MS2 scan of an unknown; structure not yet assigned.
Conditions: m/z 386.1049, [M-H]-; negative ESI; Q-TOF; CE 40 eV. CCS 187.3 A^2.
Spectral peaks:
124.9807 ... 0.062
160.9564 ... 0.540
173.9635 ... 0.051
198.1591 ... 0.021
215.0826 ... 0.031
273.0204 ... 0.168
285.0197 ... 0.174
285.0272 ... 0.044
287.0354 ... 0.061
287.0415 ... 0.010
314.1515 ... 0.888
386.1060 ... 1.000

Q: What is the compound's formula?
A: C17H23Cl2N3O3
Q: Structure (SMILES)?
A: CCC(C)NC(=O)CN1CCN(C(=O)c2c(O)cc(Cl)cc2Cl)CC1
